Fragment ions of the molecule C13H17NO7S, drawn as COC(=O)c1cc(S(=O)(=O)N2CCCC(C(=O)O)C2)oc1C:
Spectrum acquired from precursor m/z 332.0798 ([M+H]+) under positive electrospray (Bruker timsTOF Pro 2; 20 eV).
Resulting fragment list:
234.113 <100>
286.075 <84> = C12H16NO5S+
314.070 <71> = C13H16NO6S+
218.082 <13>
232.028 <13> = C8H10NO5S+
203.002 <12> = C7H7O5S+
141.055 <10> = C7H9O3+
202.087 <6>
222.113 <5>
300.054 <3> = C12H14NO6S+
164.038 <3> = C5H10NO3S+
192.033 <3> = C6H10NO4S+
250.108 <2>
190.087 <2>
Collision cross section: 172.0
